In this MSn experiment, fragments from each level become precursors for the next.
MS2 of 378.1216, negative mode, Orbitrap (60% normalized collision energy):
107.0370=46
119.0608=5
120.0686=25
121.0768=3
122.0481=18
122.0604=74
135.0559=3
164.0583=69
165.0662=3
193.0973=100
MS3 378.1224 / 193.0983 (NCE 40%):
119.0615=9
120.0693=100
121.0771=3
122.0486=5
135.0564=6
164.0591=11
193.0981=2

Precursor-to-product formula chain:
C18H21ClN3O4-, minus C8H8ClNO2 gives C10H13N2O2-
ADDUCT	[M+Cl]-
FORMULA	C18H21N3O4
SMILES	CCOC(=O)c1cc(NC(=O)Nc2cccc(OC)c2)c(C)nc1C
